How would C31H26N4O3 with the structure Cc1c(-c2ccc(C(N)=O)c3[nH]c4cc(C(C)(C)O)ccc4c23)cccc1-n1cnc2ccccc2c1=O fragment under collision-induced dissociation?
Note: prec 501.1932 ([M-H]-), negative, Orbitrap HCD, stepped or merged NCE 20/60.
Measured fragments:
mz,intensity
440.175,37
442.154,11
456.170,6
458.186,14
465.170,2
483.181,4
501.191,100
